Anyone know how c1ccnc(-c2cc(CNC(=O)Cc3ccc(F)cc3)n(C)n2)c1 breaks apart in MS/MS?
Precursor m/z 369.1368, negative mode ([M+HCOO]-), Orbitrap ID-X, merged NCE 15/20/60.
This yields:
> 30 %: m/z 323.131 [C18H16FN4O-] 44.998
5–30 %: m/z 109.045 [C7H6F-]
